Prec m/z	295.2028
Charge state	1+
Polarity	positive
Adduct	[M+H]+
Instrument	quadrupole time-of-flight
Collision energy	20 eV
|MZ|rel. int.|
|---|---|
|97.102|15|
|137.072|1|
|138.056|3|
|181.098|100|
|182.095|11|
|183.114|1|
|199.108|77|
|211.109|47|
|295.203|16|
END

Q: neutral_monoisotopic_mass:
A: 294.1943
Q: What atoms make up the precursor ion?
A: C16H27N2O3+
Q: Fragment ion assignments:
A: 211.109 C10H15N2O3+, 199.108 C9H15N2O3+, 181.098 C9H13N2O2+, 97.102 C7H13+
Q: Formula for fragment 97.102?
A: C7H13+
Q: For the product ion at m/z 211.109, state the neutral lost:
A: C6H12
Q: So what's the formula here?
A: C16H26N2O3
Q: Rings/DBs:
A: 5
Q: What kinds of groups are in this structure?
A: amide
Q: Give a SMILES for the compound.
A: CC(C)c1cc(C(=O)N2CCOC(C(C)(C)C)CC2)no1
Q: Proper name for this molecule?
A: 7-tert-butyl-4-[5-(propan-2-yl)-1,2-oxazole-3-carbonyl]-1,4-oxazepane
